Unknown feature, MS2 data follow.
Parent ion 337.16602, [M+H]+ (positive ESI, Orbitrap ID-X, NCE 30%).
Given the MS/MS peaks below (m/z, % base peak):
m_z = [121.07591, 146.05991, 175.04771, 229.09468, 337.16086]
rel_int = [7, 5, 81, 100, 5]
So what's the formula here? C19H20N4O2. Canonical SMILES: c1ccc(CCc2nc(-c3ccnc(N4CCOCC4)c3)no2)cc1. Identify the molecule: 4-{4-[5-(2-PHENYLETHYL)-1,2,4-OXADIAZOL-3-YL]PYRIDIN-2-YL}MORPHOLINE.
